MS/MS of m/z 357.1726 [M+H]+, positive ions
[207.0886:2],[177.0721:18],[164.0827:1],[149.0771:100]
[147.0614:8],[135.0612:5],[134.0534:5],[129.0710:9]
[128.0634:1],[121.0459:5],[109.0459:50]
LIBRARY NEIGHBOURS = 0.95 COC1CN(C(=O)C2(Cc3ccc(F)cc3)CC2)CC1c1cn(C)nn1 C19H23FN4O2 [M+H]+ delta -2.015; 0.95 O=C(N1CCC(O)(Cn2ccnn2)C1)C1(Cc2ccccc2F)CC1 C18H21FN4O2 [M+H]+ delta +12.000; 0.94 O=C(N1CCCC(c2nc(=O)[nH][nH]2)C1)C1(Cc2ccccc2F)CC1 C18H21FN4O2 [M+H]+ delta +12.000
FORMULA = C19H21FN4O2
FRAGMENTS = 177.0721 C11H10FO+; 149.0771 C10H10F+; 147.0614 C10H8F+; 135.0612 C9H8F+; 134.0534 C9H7F+; 121.0459 C8H6F+; 109.0459 C7H6F+
RDBE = 11
SMILES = Nc1nc(O)cc(C2CCN(C(=O)C3(Cc4ccccc4F)CC3)C2)n1
INSTRUMENT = Bruker timsTOF Pro 2
COLLISION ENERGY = 40 eV
CCS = 174.2
